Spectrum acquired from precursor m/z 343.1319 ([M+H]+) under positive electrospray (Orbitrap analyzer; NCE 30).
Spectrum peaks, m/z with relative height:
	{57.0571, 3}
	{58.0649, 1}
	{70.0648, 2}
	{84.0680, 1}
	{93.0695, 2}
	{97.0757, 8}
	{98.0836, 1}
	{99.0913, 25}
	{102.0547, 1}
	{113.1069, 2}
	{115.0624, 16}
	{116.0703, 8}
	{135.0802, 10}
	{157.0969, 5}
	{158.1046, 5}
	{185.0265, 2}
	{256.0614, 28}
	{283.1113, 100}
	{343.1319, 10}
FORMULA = C15H22N2O5S
SMILES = COc1ccc(C)cc1S(=O)(=O)N1CCN(CCC(=O)O)CC1
